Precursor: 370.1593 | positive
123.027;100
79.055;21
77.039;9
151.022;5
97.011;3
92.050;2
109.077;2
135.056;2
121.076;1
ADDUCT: [M+H]+
NEUTRAL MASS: 369.1511
FORMULA: C20H23N3O2S
RDBE: 11
GROUPS: amide; pyridine; piperidine; thiophene
SMILES: Cc1ccc(NC(=O)C2CCCN(C(=O)c3sccc3C3CC3)C2)nc1
INSTRUMENT: Bruker timsTOF Pro 2
COLLISION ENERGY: 60 eV
CCS: 187.7
